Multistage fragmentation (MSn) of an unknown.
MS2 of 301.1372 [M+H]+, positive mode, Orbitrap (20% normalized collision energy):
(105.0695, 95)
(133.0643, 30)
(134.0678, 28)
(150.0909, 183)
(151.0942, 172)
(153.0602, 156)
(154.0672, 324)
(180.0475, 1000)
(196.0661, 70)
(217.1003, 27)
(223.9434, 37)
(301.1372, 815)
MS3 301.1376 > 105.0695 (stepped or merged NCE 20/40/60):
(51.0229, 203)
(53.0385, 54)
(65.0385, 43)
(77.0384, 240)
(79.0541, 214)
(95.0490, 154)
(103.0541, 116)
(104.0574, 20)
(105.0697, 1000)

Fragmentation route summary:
C17H21N2OS+ -(C9H12N2OS)-> C8H9+
{"formula": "C17H20N2OS", "name": "7-METHYL-N-[(4-METHYLPHENYL)METHYL]-4H,5H,6H,7H-THIENO[2,3-B]PYRIDINE-2-CARBOXAMIDE", "smiles": "Cc1ccc(CNC(=O)c2cc3c(s2)N(C)CCC3)cc1"}
